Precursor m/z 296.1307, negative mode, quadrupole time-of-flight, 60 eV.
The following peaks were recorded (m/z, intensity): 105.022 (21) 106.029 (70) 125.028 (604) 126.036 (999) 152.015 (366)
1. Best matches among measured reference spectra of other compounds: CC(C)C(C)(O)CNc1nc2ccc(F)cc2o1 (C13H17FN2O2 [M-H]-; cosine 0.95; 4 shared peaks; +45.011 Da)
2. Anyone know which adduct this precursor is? [M-H]-
3. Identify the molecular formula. C15H20FNO4
4. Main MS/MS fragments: 152.015 C7H3FNO2-, 126.036 C6H5FNO-, 125.028 C6H4FNO-, 106.029 C6H4NO-
5. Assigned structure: CCOc1cc(F)ccc1NC(=O)CC(C)(C)CC(=O)O
